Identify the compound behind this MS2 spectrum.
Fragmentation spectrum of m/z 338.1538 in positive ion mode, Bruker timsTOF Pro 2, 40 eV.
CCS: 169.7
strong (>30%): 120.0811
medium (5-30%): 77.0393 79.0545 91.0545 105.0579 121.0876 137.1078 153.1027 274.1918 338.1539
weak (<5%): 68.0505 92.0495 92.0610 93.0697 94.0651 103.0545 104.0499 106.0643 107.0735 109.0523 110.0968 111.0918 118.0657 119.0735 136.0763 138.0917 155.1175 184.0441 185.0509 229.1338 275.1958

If [M+H]+ is correct, the neutral compound is 338.1538 - 1.0073 = 337.1465 Da.
Entry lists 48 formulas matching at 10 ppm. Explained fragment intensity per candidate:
C14H17F2N7O +0.8 ppm, 81%
C16H23N3O3S +1.5 ppm, 87%
C13H24FN3O4S -1.9 ppm, 82%
C10H24N7O2PS +4.6 ppm, 87%
C9H20FN9O2S +6.1 ppm, 87%
Candidate C16H23N3O3S preferred (+1.5 ppm, RDBE 7); candidates such as C10H24N7O2PS achieve the same coverage only with more heteroatom kinds.
Diagnostic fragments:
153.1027 C8H13N2O+, loss of C8H11NO2S
120.0811 C8H10N+, loss of C8H14N2O3S
105.0579 C7H7N+, loss of C9H17N2O3S
91.0545 C7H7+, loss of C9H17N3O3S
77.0393 C6H5+, loss of C10H19N3O3S; phenyl
Suggested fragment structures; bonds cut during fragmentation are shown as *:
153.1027 *N1CCC2(CC1)CNC(=O)C2
120.0811 *c1cccc(N(C)C)c1
77.0393 *c1cccc(*)c1
Verdict: CN(C)c1cccc(S(=O)(=O)N2CCC3(CC2)CNC(=O)C3)c1 (formula C16H23N3O3S).
